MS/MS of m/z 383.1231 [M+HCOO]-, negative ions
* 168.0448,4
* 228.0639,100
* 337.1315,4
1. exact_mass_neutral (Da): 338.1242
2. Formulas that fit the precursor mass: C17H17F3N2O2 (+2.0 ppm), C11H19F5N2O4 (-4.7 ppm), C17H23ClN2OS (+8.7 ppm); 73 CHNOPSFCl formulas within 10 ppm
3. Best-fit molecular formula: C17H17F3N2O2
4. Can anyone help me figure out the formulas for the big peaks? 228.0639 C11H9F3NO-
5. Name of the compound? N-[(3,5-dimethyl-1,2-oxazol-4-yl)methyl]-2-[2-(trifluoromethyl)phenyl]cyclopropane-1-carboxamide
6. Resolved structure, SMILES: Cc1noc(C)c1CNC(=O)C1CC1c1ccccc1C(F)(F)F
7. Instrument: Bruker timsTOF Pro 2
8. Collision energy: 40 eV
9. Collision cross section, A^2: 187.5
